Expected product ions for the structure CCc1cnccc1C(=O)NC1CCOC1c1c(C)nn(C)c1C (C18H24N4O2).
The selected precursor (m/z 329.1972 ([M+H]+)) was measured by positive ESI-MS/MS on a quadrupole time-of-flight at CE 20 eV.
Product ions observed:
    m/z (Th)    INTENSITY          Ion
     219.114          100  C12H15N2O2+
     329.198           88  C18H25N4O2+
     111.092           38     C6H11N2+
     134.061           34      C8H8NO+
     178.135           10    C10H16N3+
     311.188           10   C18H23N4O+
     222.125            5  C11H16N3O2+
